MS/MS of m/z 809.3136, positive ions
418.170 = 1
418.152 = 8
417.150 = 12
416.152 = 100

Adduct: [2M+Na]+
Formula: C21H23N5OS
Instrument: Bruker timsTOF Pro 2
Collision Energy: 20 eV
Ccs: 275.8
